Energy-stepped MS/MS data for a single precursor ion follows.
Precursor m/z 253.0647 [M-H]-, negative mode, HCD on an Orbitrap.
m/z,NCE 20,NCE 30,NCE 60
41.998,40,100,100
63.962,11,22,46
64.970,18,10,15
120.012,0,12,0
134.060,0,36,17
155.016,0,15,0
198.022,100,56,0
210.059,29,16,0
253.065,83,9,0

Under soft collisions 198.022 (C8H8NO3S-) leads; under hard collisions 41.998 (CNO-) leads.
Question: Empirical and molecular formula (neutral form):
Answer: C11H14N2O3S
Question: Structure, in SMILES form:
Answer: c1c(S(=O)(=O)NC2CC2)ccc(C)c1C(N)=O
